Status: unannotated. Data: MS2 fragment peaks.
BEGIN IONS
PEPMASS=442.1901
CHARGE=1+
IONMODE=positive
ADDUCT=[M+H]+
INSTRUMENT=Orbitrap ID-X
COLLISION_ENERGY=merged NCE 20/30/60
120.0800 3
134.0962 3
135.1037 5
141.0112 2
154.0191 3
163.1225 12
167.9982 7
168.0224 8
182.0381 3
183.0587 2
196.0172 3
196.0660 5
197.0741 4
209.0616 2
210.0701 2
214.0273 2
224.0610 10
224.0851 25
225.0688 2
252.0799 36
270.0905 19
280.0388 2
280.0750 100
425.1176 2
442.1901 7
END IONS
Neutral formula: C22H27N5O3S
Which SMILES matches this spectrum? C1CN(c2ccccc2)CCN1C(=O)Cn1ncc2c(c1=O)N(CC(C)C)C(=O)CS2
